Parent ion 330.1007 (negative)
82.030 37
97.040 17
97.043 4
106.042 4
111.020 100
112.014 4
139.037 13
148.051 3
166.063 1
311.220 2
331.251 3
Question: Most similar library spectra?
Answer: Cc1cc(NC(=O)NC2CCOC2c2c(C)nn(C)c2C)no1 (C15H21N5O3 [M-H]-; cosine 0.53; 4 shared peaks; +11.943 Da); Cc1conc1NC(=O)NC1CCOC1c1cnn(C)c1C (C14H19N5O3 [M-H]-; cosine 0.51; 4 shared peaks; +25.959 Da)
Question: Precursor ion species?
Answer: [M-H]-
Question: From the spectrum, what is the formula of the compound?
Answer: C15H14FN5O3
Question: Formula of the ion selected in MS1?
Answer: C15H13FN5O3-
Question: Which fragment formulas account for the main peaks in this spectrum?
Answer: 111.020 C4H3N2O2-; 106.042 C5H4N3-; 97.040 C4H5N2O-; 82.030 C4H4NO-
Question: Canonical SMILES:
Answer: Cc1cc(NC(=O)NC(C)c2nc(-c3ccc(F)cc3)no2)no1
Question: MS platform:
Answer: Bruker timsTOF Pro 2
Question: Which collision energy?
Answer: 40 eV
Question: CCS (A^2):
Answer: 185.9
